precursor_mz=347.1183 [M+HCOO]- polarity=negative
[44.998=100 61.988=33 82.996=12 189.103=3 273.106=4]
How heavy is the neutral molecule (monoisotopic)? 302.1201. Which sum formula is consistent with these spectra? C15H18N4OS. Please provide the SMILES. CC(NC(=O)N1Cc2ccccc2CC1C)c1csnn1. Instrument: Orbitrap ID-X. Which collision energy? 20% (normalized).
